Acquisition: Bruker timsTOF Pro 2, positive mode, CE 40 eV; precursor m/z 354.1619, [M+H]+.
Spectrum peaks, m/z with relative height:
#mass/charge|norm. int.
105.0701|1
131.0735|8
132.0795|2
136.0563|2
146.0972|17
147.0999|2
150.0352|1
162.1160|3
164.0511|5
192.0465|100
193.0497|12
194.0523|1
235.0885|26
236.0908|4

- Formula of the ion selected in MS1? C20H21FN3O2+
- What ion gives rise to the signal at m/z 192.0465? C10H7FNO2+
- Empirical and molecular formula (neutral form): C20H20FN3O2
- Calc. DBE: 12
- Candidate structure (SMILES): CN1CCN(C(=O)c2cc3c(cc2F)NC(=O)CC3)Cc2ccccc21
